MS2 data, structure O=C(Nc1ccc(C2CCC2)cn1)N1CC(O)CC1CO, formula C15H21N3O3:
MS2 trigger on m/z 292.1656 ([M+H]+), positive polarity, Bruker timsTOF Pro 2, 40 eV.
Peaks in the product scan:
peaks <- data.frame(Mz = c(147.056, 175.087, 118.087, 100.076, 121.077, 82.065, 104.050, 149.108, 126.056),
  int = c(1000, 775, 163, 146, 101, 79, 74, 62, 24),
  assignment = c("C8H7N2O+", "C10H11N2O+", "C5H12NO2+", "C5H10NO+", "C7H9N2+", "C5H8N+", "C7H6N+", "C9H13N2+", "C6H8NO2+"))
CCS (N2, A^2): 171.1
